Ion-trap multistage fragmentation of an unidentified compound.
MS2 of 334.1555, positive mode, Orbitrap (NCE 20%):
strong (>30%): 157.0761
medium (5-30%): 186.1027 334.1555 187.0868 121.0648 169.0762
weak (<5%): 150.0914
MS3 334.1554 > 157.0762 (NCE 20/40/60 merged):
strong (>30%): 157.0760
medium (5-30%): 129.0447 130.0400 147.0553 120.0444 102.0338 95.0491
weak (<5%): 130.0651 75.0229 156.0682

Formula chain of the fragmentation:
C20H20N3O2+ -(C10H11NO2)-> C10H9N2+
- Ion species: [M+H]+
- Suggest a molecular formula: C20H19N3O2
- Canonical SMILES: COc1ccc(CC(=O)N2CC(c3cnc4ccccc4n3)C2)cc1
